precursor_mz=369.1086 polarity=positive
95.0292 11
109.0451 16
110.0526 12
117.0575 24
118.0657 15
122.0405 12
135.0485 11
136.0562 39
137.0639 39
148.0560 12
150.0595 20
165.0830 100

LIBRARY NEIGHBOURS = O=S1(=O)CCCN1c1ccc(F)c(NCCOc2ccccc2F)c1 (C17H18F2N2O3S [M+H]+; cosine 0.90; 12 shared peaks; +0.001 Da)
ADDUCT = [M+H]+
NEUTRAL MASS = 368.1006
FORMULA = C17H18F2N2O3S
RDBE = 9
SMILES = O=S1(=O)CCCN1c1ccc(F)c(NCCOc2ccc(F)cc2)c1
NAME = 2-(4-fluoro-3-{[2-(4-fluorophenoxy)ethyl]amino}phenyl)-1lambda6,2-thiazolidine-1,1-dione
INSTRUMENT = Bruker timsTOF Pro 2
COLLISION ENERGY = 60 eV
CCS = 183.1
